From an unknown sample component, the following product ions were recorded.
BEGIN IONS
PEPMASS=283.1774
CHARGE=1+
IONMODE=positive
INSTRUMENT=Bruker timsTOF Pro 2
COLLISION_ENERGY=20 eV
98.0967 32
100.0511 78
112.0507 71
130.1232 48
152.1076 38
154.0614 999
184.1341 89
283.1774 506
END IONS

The [M+H]+ assignment implies a neutral mass of 283.1774 - 1.0073 = 282.1701 Da.
Formula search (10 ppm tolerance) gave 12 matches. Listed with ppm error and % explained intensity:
C11H27N2O4P -2.6 ppm, 91%
C13H22N4O3 +3.3 ppm, 100%
C11H24F2N4S +4.1 ppm, 82%
C8H23ClN8O +6.3 ppm, 80%
C13H22N4O3 accounts for the largest share of fragment intensity and is selected (+3.3 ppm, RDBE 5).
Which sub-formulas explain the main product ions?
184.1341 C10H18NO2+, loss of C3H5N3O
154.0614 C6H8N3O2+, loss of C7H15NO
130.1232 C7H16NO+, loss of C6H7N3O2
112.0507 C4H6N3O+, loss of C9H17NO2
100.0511 C3H6N3O+, loss of C10H17NO2
Fragment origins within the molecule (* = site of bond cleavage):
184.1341 *CCC(=O)N1CCC(C)C(OC)C1
154.0614 *C(=O)CCn1ncn(C)c1=O
130.1232 *N1CCC(C)C(OC)C1
112.0507 *Cn1ncn(C)c1=O
Match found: C13H22N4O3 / COC1CN(C(=O)CCn2ncn(C)c2=O)CCC1C
